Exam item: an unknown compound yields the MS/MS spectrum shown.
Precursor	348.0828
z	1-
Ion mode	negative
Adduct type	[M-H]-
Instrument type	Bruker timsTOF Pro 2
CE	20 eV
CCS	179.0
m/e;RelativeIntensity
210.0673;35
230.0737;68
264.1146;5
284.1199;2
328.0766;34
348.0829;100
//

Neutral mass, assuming [M-H]-: 348.0828 + 1.0073 = 349.0901 Da.
Formula: C16H16FN3O3S, +1.2 ppm, RDBE 10 (one of 99 candidates at 10 ppm).
Main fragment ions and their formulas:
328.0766 C16H14N3O3S-, loss of hydrogen fluoride (FH)
264.1146 C16H14N3O-, loss of FHO2S
230.0737 C12H9FN3O-, loss of C4H6O2S
210.0673 C12H8N3O-, loss of C4H7FO2S
Solution: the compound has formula C16H16FN3O3S and SMILES O=C(NC1CCS(=O)(=O)C1)c1cccnc1Nc1ccccc1F.
